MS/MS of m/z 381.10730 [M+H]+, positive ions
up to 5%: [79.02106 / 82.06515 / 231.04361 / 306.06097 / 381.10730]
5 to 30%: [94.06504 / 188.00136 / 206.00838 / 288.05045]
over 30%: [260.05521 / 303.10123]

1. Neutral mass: 380.1006
2. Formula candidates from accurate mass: C11H26FN2O5PS2 (-1.2 ppm), C18H18F2N2O3S (-1.6 ppm), C11H15F3N8O2S (+2.5 ppm), C19H22FO3PS (-2.9 ppm), C14H21ClF4O5 (-3.5 ppm); 82 CHNOPSFCl formulas within 5 ppm
3. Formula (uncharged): C18H18F2N2O3S
4. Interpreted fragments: 288.05045 C12H12F2NO3S+, 260.05521 C11H12F2NO2S+, 94.06504 C6H8N+
5. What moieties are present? amide; sulfonamide; benzene ring; piperidine; aryl fluoride
6. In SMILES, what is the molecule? O=C(Nc1ccccc1)C1CCN(S(=O)(=O)c2cccc(F)c2F)CC1
7. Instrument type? Orbitrap ID-X
8. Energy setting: NCE 20
